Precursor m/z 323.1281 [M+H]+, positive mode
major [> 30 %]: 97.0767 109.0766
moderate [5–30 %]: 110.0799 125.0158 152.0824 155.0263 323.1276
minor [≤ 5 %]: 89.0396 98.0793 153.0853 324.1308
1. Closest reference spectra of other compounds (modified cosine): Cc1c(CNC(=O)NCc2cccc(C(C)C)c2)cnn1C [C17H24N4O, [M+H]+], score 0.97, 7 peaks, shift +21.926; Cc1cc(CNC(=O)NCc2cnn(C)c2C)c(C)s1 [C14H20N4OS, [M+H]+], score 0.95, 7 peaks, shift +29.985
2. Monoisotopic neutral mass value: 322.1197
3. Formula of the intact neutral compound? C15H19ClN4O2
4. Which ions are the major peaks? 155.0263 C8H8ClO+; 152.0824 C7H10N3O+; 125.0158 C7H6Cl+; 109.0766 C6H9N2+; 97.0767 C5H9N2+
5. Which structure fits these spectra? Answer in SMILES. COc1cc(Cl)ccc1CNC(=O)NCc1cnn(C)c1C
6. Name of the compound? 1-[(4-chloro-2-methoxyphenyl)methyl]-3-[(1,5-dimethyl-1H-pyrazol-4-yl)methyl]urea
7. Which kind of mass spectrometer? Bruker timsTOF Pro 2
8. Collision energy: 20/40/60 eV combined
